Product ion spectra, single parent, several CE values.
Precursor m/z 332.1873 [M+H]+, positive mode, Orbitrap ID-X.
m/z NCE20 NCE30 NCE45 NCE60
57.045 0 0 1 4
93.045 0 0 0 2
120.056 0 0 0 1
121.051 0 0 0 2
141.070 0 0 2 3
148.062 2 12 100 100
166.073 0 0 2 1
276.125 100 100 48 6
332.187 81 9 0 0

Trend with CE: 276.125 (C16H14N5+) dominant early, 148.062 (C6H6N5+) dominant late.
Formula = C20H21N5
Smiles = CC(C)(C)n1nc(Cc2cccc3ccccc23)c2c(N)ncnc21
